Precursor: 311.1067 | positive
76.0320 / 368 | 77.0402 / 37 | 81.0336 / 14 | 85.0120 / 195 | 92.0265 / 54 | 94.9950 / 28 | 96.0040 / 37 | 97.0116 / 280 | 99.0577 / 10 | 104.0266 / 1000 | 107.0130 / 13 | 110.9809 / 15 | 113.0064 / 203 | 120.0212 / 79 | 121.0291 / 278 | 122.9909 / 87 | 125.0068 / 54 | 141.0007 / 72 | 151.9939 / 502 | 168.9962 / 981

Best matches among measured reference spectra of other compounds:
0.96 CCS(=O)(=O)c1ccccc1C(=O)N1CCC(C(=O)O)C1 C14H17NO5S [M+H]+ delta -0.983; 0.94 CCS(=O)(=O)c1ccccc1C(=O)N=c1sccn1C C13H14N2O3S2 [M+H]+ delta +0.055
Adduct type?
[M+H]+
Which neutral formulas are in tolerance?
C22H14O2 (+0.1 ppm), C14H18N2O4S (+2.2 ppm), C11H16F6O3 (-3.0 ppm); 54 CHNOPSFCl formulas within 10 ppm
Proposed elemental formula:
C14H18N2O4S
Proposed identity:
3-methyl-1-[2-(propane-2-sulfonyl)benzoyl]imidazolidin-4-one
Assigned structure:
CC(C)S(=O)(=O)c1ccccc1C(=O)N1CC(=O)N(C)C1
MS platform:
Bruker timsTOF Pro 2
Which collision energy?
60 eV
CCS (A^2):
163.7
